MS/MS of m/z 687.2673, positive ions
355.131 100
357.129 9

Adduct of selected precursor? [2M+Na]+
Which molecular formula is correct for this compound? C17H21ClN4O
Determine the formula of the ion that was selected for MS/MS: C34H42Cl2N8NaO2+
Instrument: Bruker timsTOF Pro 2
CE: 40 eV
CCS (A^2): 258.1
